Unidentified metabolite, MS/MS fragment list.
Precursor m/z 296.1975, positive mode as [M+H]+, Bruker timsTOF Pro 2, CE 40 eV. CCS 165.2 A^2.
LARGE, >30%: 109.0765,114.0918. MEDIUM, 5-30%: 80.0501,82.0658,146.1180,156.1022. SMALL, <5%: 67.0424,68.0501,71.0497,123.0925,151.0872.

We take [M+H]+, so the intact neutral weighs 296.1975 - 1.0073 = 295.1902 Da.
13 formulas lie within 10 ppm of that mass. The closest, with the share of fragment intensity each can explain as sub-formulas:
C15H25N3O3 +2.1 ppm, 99%
C9H26N7O2P +5.6 ppm, 55%
C13H22FN7 -6.3 ppm, 61%
C8H22FN9O2 +7.4 ppm, 51%
With C15H25N3O3, the peak at m/z 156.1022 becomes C8H14NO2+; with C13H22FN7 it stays unassigned.
In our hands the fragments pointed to C15H25N3O3: +2.1 ppm, RDBE 5.
Proposed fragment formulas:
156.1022 C8H14NO2+, loss of C7H12N2O
146.1180 C7H16NO2+, loss of C8H10N2O
114.0918 C6H12NO+, loss of C9H14N2O2
109.0765 C6H9N2+, loss of C9H17NO3
82.0658 C5H8N+, loss of C10H18N2O3
80.0501 C5H6N+, loss of C10H20N2O3
Give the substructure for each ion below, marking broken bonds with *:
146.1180 *N1CC(OC)CC1COC
109.0765 *Cc1c(C)n[nH]c1C
Correct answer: Cc1[nH]nc(C)c1CCC(=O)N1CC(OC)CC1COC with formula C15H25N3O3
